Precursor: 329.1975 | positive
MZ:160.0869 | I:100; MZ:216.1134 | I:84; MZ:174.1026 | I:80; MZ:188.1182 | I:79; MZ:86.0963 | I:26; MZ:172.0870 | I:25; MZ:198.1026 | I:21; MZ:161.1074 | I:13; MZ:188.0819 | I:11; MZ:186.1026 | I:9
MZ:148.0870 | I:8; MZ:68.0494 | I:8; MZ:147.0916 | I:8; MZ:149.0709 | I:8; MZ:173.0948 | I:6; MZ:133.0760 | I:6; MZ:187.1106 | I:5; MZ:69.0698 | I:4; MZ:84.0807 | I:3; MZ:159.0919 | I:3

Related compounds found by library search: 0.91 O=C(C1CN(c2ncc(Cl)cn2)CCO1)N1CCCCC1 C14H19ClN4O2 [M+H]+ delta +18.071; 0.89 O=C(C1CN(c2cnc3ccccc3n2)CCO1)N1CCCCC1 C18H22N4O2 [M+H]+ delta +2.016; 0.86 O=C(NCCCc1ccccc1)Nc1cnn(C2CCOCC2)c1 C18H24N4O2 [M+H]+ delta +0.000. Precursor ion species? [M+H]+. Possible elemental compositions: C18H24N4O2 (+0.9 ppm), C16H29N2O3P (-4.1 ppm), C17H28O6 (+5.0 ppm); 16 CHNOPSFCl formulas within 5 ppm. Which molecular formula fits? C18H24N4O2. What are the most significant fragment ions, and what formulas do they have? 216.1134 C12H14N3O+, 188.1182 C11H14N3+, 174.1026 C10H12N3+, 160.0869 C9H10N3+, 86.0963 C5H12N+. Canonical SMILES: Cc1cc(C)c(C#N)c(N2CCOC(C(=O)N3CCCCC3)C2)n1. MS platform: Orbitrap ID-X. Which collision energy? NCE 60%.
